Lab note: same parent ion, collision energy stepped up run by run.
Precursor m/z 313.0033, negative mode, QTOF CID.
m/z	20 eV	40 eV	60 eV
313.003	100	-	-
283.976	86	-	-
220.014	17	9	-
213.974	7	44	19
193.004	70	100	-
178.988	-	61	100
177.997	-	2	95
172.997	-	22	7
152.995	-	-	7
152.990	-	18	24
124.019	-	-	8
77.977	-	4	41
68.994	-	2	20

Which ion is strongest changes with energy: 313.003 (C10H9ClF3N2O2S-) at the low end, 178.988 (C7H3ClF3-) at the high end.
{"adduct": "[M-H]-", "fragments": "283.976 C9H6ClF3NO2S-, 213.974 C8H5ClNO2S-, 178.988 C7H3ClF3-, 177.997 C8H4NO2S-, 68.994 CF3-", "formula": "C10H10ClF3N2O2S", "smiles": "O=S(=O)(NC1CNC1)c1ccc(Cl)cc1C(F)(F)F"}
